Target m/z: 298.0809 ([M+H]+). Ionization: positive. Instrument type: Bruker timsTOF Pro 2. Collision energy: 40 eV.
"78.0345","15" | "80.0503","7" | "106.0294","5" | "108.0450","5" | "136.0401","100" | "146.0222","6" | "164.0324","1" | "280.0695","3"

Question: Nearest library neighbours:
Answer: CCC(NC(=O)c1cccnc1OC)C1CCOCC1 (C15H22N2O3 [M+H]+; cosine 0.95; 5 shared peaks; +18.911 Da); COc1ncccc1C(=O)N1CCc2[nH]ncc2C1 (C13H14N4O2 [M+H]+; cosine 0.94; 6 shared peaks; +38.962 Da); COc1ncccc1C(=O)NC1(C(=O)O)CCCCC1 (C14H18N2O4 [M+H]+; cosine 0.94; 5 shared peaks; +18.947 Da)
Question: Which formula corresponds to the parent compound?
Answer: C13H10F3N3O2
Question: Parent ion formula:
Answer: C13H11F3N3O2+
Question: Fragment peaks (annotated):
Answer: 146.0222 C6H3F3N+; 136.0401 C7H6NO2+
Question: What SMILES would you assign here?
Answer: FC(F)(F)c1ccnc(NC(=O)c2cccnc2OC)c1
Question: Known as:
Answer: 2-methoxy-N-[4-(trifluoromethyl)pyridin-2-yl]pyridine-3-carboxamide
